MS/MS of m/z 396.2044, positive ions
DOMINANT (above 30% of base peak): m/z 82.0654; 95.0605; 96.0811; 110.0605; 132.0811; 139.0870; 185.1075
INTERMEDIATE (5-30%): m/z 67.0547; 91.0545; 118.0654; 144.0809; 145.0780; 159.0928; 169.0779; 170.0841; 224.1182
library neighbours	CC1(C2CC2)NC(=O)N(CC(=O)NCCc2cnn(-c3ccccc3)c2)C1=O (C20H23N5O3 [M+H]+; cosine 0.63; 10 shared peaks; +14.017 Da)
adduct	[M+H]+
formula	C21H25N5O3
fragments	139.0870 C7H11N2O+, 110.0605 C6H8NO+, 96.0811 C6H10N+
groups	amide; imide; urea; benzene ring; pyrazole
smiles	Cc1ccc(-n2nc(C)c(NC(=O)CN3C(=O)NC4(CCCC4)C3=O)c2C)cc1
instrument	Bruker timsTOF Pro 2
collision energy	60 eV
ccs	205.9
